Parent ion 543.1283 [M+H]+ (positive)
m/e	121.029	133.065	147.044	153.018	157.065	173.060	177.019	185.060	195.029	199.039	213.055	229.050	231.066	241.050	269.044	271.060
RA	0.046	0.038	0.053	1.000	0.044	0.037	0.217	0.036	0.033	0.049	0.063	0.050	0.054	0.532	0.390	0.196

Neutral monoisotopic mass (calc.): 542.1213. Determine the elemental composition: C30H22O10. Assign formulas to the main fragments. 271.060 C15H11O5+; 269.044 C15H9O5+; 241.050 C14H9O4+; 231.066 C13H11O4+; 213.055 C13H9O3+; 177.019 C9H5O4+; 153.018 C7H5O4+; 147.044 C9H7O2+. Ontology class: Phenylpropanoids and polyketides > Flavonoids > Biflavonoids and polyflavonoids. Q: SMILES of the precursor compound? c1(O)cc(O)c2c(c1)OC(c1ccc(O)cc1)C(c1c(O)cc(O)c3c1OC(c1ccc(O)cc1)CC3=O)C2=O. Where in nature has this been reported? Garcinia multiflora, Garcinia kola, Garcinia dulcis, Garcinia thwaitesii and others. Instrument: Orbitrap ID-X. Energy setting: 60% (normalized).
